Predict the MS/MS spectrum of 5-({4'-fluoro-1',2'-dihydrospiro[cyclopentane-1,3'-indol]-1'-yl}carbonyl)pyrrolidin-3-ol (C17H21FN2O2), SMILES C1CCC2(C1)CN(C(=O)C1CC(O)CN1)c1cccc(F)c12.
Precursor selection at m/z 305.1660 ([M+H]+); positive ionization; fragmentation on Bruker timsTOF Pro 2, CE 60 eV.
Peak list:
124.0562	209	C7H7FN+
86.0601	999	C4H8NO+
68.0496	977	C4H6N+
Ion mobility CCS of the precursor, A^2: 174.3
